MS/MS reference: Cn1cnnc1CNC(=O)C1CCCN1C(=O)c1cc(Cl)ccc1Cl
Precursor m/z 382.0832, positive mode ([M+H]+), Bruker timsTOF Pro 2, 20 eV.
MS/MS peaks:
strong (>30%): 382.085 [C16H18Cl2N5O2+] 270.009 [C12H10Cl2NO2+] 242.015 [C11H10Cl2NO+]
medium (5-30%): 172.956 [C7H3Cl2O+]
weak (<5%): 364.073 [C16H16Cl2N5O+] 113.083 [C4H9N4+]
Ion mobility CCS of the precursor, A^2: 185.2
